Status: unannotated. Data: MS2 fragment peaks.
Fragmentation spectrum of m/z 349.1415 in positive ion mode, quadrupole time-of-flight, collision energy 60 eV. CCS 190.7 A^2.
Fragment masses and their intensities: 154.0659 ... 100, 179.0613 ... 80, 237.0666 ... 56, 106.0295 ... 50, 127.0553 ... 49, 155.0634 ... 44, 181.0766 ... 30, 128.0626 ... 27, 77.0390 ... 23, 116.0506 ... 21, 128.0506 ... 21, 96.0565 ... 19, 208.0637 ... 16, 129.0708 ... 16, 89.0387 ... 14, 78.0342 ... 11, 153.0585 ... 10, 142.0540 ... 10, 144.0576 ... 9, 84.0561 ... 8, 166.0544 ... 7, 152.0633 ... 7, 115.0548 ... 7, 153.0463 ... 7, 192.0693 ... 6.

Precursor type [M+H]+; M(neutral) = 349.1415 - 1.0073 = 348.1342 Da.
The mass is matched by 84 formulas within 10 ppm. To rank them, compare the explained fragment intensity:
C18H16N6O2 +2.2 ppm, 93%
C16H21N4O3P -2.6 ppm, 91%
C15H17FN6O3 -1.1 ppm, 89%
C18H16N6O2 was retained as the molecular formula: +2.2 ppm, RDBE 14, best fragment agreement.
MS2 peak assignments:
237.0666 C14H9N2O2+, loss of C4H8N4
181.0766 C12H9N2+, loss of C6H8N4O2
179.0613 C12H7N2+, loss of C6H10N4O2
155.0634 C10H7N2+, loss of C8H10N4O2
77.0390 C6H5+, loss of C12H12N6O2; phenyl
Fragments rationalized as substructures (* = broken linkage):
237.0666 *C(=O)c1cc(-c2ccco2)nn1-c1ccccc1
77.0390 *c1ccccc1
These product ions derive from c1cccc(-n2nc(-c3ccco3)cc2C(=O)NCc2nncn2C)c1, molecular formula C18H16N6O2.
